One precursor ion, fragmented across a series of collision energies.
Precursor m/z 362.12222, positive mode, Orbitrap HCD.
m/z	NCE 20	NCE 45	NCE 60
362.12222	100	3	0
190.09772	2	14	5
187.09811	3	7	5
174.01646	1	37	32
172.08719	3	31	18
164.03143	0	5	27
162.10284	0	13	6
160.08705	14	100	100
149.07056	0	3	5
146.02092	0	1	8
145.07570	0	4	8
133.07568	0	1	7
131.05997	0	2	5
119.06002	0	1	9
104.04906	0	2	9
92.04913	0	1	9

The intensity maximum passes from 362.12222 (C17H15F3N5O+) at low energy to 160.08705 (C9H10N3+) at high energy.
Which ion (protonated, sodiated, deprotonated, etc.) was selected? [M+H]+
Interpreted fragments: 174.01646 C7H3F3NO+, 172.08719 C10H10N3+, 162.10284 C9H12N3+, 160.08705 C9H10N3+
Give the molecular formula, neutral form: C17H14F3N5O
Give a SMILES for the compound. Cc1cc2ncc3c(n2n1)CCN(C(=O)c1ccc(C(F)(F)F)nc1)C3
